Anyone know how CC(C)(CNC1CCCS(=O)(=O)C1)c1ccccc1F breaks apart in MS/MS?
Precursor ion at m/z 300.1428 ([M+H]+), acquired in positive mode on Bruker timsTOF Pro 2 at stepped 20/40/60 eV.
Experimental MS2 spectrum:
|#|mass/charge|Intensity|
|:-:|:-:|:-:|
|1|83.0303|0.06|
|2|103.0550|0.03|
|3|109.0456|1.00|
|4|123.0614|0.05|
|5|133.0327|0.06|
|6|150.0592|0.21|
|7|151.0927|0.06|
|8|300.1443|0.97|
